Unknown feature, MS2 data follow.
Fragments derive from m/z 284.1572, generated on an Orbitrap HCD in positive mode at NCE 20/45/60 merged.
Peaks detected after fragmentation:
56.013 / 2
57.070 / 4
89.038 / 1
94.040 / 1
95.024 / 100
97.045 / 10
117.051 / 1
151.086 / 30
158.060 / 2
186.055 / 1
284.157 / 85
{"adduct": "[M+H]+", "formula": "C14H19F2N3O", "rdbe": "6", "groups": "amide, pyrazole", "smiles": "CC(C)Cn1cc(C(=O)N2CC3(C2)CC(F)(F)C3)cn1"}
